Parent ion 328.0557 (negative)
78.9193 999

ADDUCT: [M-H]-
FORMULA: C14H20BrNO3
GROUPS: amide; alcohol; furan; aryl bromide
SMILES: CC(O)(CNC(=O)c1coc(Br)c1)C1CCCCC1
INSTRUMENT: Bruker timsTOF Pro 2
COLLISION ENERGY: 60 eV
CCS: 170.4
